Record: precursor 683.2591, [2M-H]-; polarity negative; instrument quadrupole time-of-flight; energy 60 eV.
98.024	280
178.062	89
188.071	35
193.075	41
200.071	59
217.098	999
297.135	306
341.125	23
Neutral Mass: 342.1328
Formula: C17H18N4O4
Fragments: 297.135 C16H17N4O2-, 217.098 C12H13N2O2-, 200.071 C12H10NO2-, 178.062 C8H8N3O2-, 98.024 C4H4NO2-
Rdbe: 11
Smiles: c1(CN2CC(C(=O)Nc3ccn(CC(=O)O)n3)CC2=O)ccccc1
